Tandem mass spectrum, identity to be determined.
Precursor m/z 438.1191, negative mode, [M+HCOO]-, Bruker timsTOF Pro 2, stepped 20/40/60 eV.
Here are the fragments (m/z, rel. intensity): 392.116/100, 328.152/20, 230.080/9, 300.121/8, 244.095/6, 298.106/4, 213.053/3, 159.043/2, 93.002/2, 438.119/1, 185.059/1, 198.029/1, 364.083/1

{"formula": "C17H22F3NO4S", "groups": "amide; alcohol; benzene ring; trifluoromethyl", "smiles": "c1c(CC(C)C(=O)NCC2(O)CCS(=O)(=O)CC2)cccc1C(F)(F)F", "name": "N-[(4-hydroxy-1,1-dioxo-1lambda6-thian-4-yl)methyl]-2-methyl-3-[3-(trifluoromethyl)phenyl]propanamide"}
